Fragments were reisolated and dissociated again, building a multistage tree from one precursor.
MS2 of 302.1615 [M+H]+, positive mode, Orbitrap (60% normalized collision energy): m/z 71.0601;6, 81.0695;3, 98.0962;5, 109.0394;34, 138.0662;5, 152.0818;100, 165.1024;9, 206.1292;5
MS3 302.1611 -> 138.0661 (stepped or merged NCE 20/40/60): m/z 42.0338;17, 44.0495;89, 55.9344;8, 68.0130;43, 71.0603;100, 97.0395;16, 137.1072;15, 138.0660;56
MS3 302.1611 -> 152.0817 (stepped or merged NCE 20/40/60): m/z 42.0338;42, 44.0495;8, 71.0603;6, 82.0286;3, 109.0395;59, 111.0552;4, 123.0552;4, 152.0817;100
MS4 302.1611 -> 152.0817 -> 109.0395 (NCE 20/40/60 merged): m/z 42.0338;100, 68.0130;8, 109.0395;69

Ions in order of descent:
C15H20N5O2+ -(C9H12N2O)-> C6H8N3O+
C15H20N5O2+ -(C8H10N2O)-> C7H10N3O+ -(C2H5N)-> C5H5N2O+
Candidate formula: C15H19N5O2. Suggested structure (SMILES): Cn1cnc(N2CCCC(COc3ncccn3)C2)cc1=O.
